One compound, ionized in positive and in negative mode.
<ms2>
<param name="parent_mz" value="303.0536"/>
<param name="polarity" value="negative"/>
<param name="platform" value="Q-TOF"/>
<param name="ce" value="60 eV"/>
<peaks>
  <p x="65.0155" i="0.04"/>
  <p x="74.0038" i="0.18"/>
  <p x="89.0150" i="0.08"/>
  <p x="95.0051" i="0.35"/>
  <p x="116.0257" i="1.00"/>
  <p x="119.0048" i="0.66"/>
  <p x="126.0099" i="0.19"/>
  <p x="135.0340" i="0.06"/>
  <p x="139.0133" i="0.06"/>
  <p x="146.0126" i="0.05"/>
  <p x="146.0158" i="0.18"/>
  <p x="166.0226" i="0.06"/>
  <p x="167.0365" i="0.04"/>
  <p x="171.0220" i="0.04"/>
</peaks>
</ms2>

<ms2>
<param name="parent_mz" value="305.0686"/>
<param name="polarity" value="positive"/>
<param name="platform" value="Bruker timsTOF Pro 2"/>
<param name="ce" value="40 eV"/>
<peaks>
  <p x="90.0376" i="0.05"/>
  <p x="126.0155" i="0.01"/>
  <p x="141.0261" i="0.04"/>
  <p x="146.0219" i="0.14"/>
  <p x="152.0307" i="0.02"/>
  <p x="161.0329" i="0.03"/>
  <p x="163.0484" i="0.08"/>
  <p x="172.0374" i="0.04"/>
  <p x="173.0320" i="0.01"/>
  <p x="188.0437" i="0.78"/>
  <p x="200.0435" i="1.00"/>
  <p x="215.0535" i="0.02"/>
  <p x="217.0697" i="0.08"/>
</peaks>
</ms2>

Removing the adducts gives 304.0609 from 303.0536 as [M-H]-, 304.0613 from 305.0686 as [M+H]+.
{"formula": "C11H11F3N4OS", "fragments": "from the [M+H]+ precursor, 217.0697 C8H8F3N4+, 200.0435 C8H5F3N3+, 188.0437 C7H5F3N3+, 90.0376 C3H8NS+", "smiles": "CSCC(=O)NCc1nnc2ccc(C(F)(F)F)cn12", "name": "2-(methylsulfanyl)-N-{[6-(trifluoromethyl)-[1,2,4]triazolo[4,3-a]pyridin-3-yl]methyl}acetamide"}
